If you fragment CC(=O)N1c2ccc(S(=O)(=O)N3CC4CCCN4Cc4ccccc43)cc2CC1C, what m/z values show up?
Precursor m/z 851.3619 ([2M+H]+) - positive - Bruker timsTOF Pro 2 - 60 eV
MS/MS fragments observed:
Mz 118.066 Int 11
Mz 145.093 Int 5
Mz 174.090 Int 5
Mz 187.123 Int 27
Mz 188.132 Int 12
Mz 189.137 Int 7
Mz 238.051 Int 7
Mz 426.184 Int 100
